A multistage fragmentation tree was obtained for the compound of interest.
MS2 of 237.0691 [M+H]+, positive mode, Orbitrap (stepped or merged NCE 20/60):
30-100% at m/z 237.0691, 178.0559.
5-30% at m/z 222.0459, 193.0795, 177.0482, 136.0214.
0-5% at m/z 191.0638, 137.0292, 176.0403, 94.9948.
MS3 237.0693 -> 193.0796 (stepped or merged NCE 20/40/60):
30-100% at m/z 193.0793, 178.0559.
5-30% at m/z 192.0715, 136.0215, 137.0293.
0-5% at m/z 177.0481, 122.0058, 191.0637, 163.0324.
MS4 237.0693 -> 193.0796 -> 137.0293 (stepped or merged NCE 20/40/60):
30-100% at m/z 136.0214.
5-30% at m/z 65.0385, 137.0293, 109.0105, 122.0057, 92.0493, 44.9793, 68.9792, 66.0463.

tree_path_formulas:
C11H13N2O2S+ -(CO2)-> C10H13N2S+
{"formula": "C11H12N2O2S", "smiles": "CCc1nc(C)c2c(C)c(C(=O)O)sc2n1"}
